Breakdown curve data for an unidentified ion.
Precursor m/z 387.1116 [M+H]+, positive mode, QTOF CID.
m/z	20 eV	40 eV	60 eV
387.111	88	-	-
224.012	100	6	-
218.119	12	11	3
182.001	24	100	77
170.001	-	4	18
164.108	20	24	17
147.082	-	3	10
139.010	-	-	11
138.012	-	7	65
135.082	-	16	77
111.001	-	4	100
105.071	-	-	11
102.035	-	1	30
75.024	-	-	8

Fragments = 224.012 C10H7ClNO3+, 218.119 C13H16NO2+, 182.001 C8H5ClNO2+, 170.001 C7H5ClNO2+, 164.108 C10H14NO+, 138.012 C7H5ClN+, 135.082 C9H11O+, 105.071 C8H9+
Formula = C20H19ClN2O4
Smiles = COc1ccc2c(c1)CN(C(=O)CCn1c(=O)oc3cc(Cl)ccc31)CC2
